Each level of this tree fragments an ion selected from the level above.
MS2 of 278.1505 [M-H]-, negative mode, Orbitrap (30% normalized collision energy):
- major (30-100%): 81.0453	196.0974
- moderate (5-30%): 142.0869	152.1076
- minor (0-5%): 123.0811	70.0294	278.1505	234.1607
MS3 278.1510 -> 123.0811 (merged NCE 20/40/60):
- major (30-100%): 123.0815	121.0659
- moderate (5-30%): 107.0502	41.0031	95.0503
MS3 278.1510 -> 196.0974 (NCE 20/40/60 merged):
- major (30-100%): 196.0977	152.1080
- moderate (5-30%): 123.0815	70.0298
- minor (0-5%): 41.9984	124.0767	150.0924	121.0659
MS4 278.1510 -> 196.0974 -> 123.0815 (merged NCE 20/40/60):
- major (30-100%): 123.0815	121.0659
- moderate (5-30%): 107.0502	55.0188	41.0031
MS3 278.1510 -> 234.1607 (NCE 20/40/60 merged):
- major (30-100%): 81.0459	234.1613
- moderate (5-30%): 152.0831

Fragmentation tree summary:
C14H20N3O3- -(C6H9N3O2)-> C8H11O-
C14H20N3O3- -(C4H6N2)-> C10H14NO3- -(C2H3NO2)-> C8H11O-
C14H20N3O3- -(CO2)-> C13H20N3O-
1. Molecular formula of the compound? C14H21N3O3
2. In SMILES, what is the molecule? Cc1cnn(CCC(=O)N2CCC(CC(=O)O)CC2)c1
